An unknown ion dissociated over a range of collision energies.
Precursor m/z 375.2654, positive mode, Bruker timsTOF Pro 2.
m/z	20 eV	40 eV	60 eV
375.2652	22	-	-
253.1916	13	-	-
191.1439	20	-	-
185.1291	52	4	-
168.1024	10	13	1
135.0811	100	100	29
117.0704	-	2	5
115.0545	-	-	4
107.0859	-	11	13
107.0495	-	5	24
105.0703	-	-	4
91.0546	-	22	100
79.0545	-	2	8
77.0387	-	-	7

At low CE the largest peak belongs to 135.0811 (C9H11O+); by high CE, 91.0546 (C7H7+) is largest.
ADDUCT: [M+H]+
FRAGMENTS: 253.1916 C14H25N2O2+, 191.1439 C13H19O+, 185.1291 C9H17N2O2+, 168.1024 C9H14NO2+, 135.0811 C9H11O+, 107.0859 C8H11+, 107.0495 C7H7O+, 91.0546 C7H7+
FORMULA: C22H34N2O3
SMILES: CCOc1ccccc1C(CC(C)C)NC(=O)N1CCC2(CCCOC2)C1
